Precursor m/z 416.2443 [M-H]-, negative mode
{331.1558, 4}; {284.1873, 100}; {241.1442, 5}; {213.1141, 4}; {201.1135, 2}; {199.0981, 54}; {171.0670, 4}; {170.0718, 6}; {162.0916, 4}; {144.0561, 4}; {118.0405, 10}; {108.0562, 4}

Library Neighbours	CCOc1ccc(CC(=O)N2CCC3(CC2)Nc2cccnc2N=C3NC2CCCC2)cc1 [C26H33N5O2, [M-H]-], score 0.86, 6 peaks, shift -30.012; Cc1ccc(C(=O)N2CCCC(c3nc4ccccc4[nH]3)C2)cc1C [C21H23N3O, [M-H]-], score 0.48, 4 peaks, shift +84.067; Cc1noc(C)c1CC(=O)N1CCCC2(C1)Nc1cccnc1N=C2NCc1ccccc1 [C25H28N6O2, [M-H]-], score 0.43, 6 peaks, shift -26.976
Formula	C25H31N5O
Fragments	284.1873 C16H22N5-; 241.1442 C14H17N4-; 199.0981 C11H11N4-; 170.0718 C10H8N3-; 118.0405 C6H4N3-
Smiles	O=C(CCc1ccccc1)N1CCCC2(C1)Nc1cccnc1N=C2NC1CCCC1
Instrument	Orbitrap ID-X
Collision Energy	NCE 60
